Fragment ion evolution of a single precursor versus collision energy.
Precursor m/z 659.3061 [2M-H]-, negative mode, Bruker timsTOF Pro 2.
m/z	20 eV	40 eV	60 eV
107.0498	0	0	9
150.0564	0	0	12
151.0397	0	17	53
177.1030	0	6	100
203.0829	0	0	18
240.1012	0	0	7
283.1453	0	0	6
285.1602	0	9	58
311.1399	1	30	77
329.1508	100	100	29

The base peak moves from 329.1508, C18H21N2O4-, at the lowest energy to 177.1030, C10H13N2O-, at the highest.
fragments: 329.1508 C18H21N2O4-, 311.1399 C18H19N2O3-, 285.1602 C17H21N2O2-, 203.0829 C11H11N2O2-, 177.1030 C10H13N2O-, 151.0397 C8H7O3-, 150.0564 C8H8NO2-
formula: C18H22N2O4
smiles: CCNC(=O)c1ccc(C)c(NC(=O)C2CC=CCC2C(=O)O)c1
